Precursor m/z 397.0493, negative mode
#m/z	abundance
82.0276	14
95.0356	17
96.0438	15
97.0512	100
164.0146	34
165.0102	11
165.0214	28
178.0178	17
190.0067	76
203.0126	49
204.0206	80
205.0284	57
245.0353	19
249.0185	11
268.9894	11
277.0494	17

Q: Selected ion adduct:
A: [M-H]-
Q: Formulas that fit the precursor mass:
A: C14H15ClN6O4S (+0.4 ppm), C8H15Cl2F3N8O3 (-7.7 ppm), C13H22ClF3O4S2 (-8.6 ppm); 246 CHNOPSFCl formulas within 10 ppm
Q: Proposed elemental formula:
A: C14H15ClN6O4S
Q: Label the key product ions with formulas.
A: 97.0512 C3H5N4-
Q: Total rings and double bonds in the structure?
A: 10
Q: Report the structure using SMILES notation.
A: CCOC(=O)c1c(Cl)c2ncc(S(=O)(=O)Nc3ncnn3C)cc2n1C
Q: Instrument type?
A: Bruker timsTOF Pro 2
Q: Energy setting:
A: 60 eV
Q: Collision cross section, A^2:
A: 192.0
